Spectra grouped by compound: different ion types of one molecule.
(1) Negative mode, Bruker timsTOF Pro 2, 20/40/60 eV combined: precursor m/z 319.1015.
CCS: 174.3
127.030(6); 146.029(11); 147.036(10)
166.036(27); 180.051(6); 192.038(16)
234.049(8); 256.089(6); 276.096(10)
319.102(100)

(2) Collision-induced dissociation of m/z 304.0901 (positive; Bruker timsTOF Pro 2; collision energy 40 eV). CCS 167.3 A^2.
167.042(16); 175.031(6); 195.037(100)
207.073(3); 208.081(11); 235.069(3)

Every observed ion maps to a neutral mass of 320.1088 from 319.1015 as [M-H]-, 320.1094 from 304.0901 as [M+H-NH3]+.
formula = C15H14F2N4O2
fragments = from the [M+H-NH3]+ precursor, 195.037 C9H5F2N2O+; 167.042 C8H5F2N2+
smiles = c1c(C(=O)N2CC3CC2(C(N)=O)C3)ccc2[nH]c(C(F)F)nc12
